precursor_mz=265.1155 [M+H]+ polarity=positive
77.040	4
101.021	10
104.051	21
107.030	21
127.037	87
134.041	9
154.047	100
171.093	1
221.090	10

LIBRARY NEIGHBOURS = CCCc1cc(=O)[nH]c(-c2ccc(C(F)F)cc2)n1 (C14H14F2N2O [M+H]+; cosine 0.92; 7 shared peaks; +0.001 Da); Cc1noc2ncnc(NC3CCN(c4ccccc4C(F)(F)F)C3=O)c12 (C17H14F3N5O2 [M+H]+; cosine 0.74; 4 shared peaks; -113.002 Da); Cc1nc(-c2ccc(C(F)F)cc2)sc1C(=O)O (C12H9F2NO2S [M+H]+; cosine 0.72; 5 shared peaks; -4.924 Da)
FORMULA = C14H14F2N2O
SMILES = c1(C)c(CC)nc(-c2ccc(C(F)F)cc2)[nH]c1=O
NAME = 2-[4-(difluoromethyl)phenyl]-6-ethyl-5-methyl-3,4-dihydropyrimidin-4-one
INSTRUMENT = Bruker timsTOF Pro 2
COLLISION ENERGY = 60 eV
CCS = 160.1
